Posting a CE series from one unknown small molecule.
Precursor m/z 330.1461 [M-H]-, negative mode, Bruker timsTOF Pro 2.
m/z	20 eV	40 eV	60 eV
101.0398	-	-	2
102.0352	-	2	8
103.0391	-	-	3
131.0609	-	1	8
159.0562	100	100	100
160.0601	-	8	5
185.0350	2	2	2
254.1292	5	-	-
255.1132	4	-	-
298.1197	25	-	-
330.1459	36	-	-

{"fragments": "298.1197 C16H16N3O3-; 159.0562 C9H7N2O-", "formula": "C17H21N3O4", "smiles": "COC(=O)C(CC(C)C)NC(=O)Cc1n[nH]c(=O)c2ccccc12"}
